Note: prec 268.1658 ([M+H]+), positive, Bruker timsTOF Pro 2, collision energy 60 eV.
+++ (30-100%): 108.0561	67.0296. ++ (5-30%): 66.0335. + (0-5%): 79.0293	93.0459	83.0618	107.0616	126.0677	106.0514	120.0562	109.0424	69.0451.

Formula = C13H21N3O3
Smiles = COC(=O)c1cc(C)nc(NC(CO)C(C)(C)C)n1
